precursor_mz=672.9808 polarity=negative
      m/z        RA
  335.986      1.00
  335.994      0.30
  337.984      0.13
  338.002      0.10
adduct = [2M-H]-
neutral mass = 336.9950
formula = C14H12BrNO4
precursor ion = C28H23Br2N2O8-
rdbe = 9
instrument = Bruker timsTOF Pro 2
collision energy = stepped 20/40/60 eV
ccs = 228.1
